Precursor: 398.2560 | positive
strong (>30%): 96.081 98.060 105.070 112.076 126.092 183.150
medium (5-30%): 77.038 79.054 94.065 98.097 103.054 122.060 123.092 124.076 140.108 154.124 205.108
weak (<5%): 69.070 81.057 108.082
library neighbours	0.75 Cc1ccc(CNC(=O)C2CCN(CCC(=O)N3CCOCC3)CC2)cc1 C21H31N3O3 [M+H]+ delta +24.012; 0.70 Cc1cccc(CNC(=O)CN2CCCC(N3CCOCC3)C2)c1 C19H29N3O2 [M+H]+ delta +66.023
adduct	[M+H]+
candidate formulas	C17H34F3N5S (+0.1 ppm), C13H33FN9O2P (+2.1 ppm), C22H31N5O2 (+2.4 ppm); 36 CHNOPSFCl formulas within 10 ppm
formula	C22H31N5O2
fragments	183.150 C10H19N2O+; 105.070 C8H9+; 96.081 C6H10N+
rdbe	10
smiles	Cc1cccc(Cn2[nH]ccc2=NC(=O)CN2CCC(C(=O)NC(C)C)CC2)c1
instrument	Bruker timsTOF Pro 2
collision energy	60 eV
ccs	197.0
